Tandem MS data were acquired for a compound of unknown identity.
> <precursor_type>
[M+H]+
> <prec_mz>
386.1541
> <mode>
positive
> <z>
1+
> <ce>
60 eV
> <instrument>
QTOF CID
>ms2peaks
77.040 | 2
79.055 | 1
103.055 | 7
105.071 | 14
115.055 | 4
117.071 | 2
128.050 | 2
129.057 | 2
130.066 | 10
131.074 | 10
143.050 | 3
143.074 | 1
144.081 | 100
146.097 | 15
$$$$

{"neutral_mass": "385.1460", "precursor_ion": "C20H24N3O3S+", "fragments": "146.097 C10H12N+; 144.081 C10H10N+; 131.074 C9H9N+; 130.066 C9H8N+; 105.071 C8H9+", "formula": "C20H23N3O3S", "rdbe": "11", "groups": "amide, tertiary amine, sulfonamide, benzene ring", "smiles": "c1ccc2c(c1)C(NC(=O)c1cc3c(c(S(N)(=O)=O)c1)CCC3)CN(C)C2"}
